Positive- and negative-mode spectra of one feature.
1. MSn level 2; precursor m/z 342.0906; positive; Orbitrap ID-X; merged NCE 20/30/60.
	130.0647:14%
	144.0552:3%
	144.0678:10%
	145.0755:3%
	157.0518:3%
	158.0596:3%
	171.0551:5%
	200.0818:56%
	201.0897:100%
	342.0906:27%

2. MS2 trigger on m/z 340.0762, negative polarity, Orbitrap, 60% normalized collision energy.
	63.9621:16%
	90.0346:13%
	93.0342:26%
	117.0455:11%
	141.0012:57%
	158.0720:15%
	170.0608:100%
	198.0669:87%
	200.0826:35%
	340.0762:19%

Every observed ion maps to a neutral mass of 341.0833 from 342.0906 as [M+H]+; 341.0835 from 340.0762 as [M-H]-.
Elemental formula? C17H15N3O3S
What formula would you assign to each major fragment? from the [M-H]- precursor, 200.0826 C11H10N3O-; 198.0669 C11H8N3O-; 158.0720 C9H8N3-; 141.0012 C6H5O2S-; 63.9621 O2S-
Canonical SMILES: c1(S(=O)(=O)Nc2ccccc2-c2ccc(=O)n(C)n2)ccccc1
